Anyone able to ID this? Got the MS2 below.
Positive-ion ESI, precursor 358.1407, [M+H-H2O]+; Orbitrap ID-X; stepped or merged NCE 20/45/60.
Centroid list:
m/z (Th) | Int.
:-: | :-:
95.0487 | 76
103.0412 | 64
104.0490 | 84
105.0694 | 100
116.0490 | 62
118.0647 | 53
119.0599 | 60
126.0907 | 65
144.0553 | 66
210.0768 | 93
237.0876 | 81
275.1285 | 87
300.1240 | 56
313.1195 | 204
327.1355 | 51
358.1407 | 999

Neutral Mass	375.1444
Precursor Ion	C19H16N7O+
Fragments	237.0876 C12H9N6+; 210.0768 C11H8N5+; 105.0694 C8H9+; 104.0490 C7H6N+; 103.0412 C7H5N+
Formula	C19H17N7O2
Rdbe	15
Groups	amide; aniline nitrogen; benzene ring
Smiles	Cc1ccc(Nc2nc3nonc3nc2NNC(=O)c2ccccc2)cc1C
Name	N'-[6-(3,4-dimethylanilino)-[1,2,5]oxadiazolo[3,4-b]pyrazin-5-yl]benzohydrazide
